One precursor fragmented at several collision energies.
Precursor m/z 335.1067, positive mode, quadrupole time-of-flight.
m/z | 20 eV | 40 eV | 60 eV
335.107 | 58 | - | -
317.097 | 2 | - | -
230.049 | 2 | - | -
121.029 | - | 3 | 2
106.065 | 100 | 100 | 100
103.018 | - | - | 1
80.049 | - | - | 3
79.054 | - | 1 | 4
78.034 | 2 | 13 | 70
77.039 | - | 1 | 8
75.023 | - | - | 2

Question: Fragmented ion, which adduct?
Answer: [M+H]+
Question: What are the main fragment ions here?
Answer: 106.065 C7H8N+, 78.034 C5H4N+
Question: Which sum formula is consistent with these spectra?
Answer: C16H18N2O4S
Question: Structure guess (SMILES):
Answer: O=S(=O)(NC(C)c1ccccn1)c1cccc(C(=O)OCC)c1
